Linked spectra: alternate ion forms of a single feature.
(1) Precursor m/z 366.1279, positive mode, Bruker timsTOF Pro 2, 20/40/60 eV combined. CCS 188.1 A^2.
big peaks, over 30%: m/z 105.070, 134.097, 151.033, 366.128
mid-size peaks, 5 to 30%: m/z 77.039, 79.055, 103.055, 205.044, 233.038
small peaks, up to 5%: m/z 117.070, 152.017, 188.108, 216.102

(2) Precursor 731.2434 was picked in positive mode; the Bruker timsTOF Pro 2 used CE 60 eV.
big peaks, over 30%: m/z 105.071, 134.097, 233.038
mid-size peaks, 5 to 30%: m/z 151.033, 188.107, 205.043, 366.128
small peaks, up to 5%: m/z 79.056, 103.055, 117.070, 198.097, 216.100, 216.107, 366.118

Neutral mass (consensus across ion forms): 365.1206 from 366.1279 as [M+H]+; 365.1181 from 731.2434 as [2M+H]+
Question: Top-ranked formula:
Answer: C20H19N3O2S
Question: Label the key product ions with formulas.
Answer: from the [M+H]+ precursor, 233.038 C11H9N2O2S+, 205.044 C10H9N2OS+, 151.033 C7H7N2S+, 134.097 C9H12N+, 105.070 C8H9+
Question: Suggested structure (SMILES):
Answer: c1nc2cc(NC(=O)C3CC(=O)N(CCc4ccccc4)C3)ccc2s1
